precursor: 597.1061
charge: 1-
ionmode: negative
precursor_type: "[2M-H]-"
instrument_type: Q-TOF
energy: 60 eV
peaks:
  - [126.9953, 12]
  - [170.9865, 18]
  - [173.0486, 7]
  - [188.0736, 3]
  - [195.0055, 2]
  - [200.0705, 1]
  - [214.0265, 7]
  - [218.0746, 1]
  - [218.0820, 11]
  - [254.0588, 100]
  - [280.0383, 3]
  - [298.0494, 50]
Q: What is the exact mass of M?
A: 299.0561
Q: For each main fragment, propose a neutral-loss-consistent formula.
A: 298.0494 C13H13ClNO5-, 280.0383 C13H11ClNO4-, 254.0588 C12H13ClNO3-, 218.0820 C12H12NO3-, 214.0265 C9H9ClNO3-, 188.0736 C11H10NO2-, 126.9953 C6H4ClO-
Q: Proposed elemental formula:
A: C13H14ClNO5
Q: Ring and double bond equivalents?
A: 7
Q: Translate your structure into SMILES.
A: O=C(O)CC1CN(C(=O)c2cc(O)ccc2Cl)CCO1
